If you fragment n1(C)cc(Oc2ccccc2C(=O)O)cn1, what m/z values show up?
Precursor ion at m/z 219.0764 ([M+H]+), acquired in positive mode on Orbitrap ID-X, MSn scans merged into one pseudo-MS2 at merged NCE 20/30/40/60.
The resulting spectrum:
42.034 <0.07>
44.049 <0.04>
54.034 <0.05>
65.038 <0.08> = C5H5+
77.038 <0.05> = C6H5+
81.044 <0.10> = C4H5N2+
82.052 <0.04> = C4H6N2+
91.054 <0.12>
92.025 <0.03> = C6H4O+
95.049 <0.12> = C6H7O+
105.033 <0.10> = C7H5O+
121.028 <0.15> = C7H5O2+
133.028 <0.04>
146.060 <0.08>
147.044 <0.06>
151.039 <0.05>
160.039 <0.05>
174.055 <0.34>
201.066 <1.00> = C11H9N2O2+
219.077 <0.58> = C11H11N2O3+
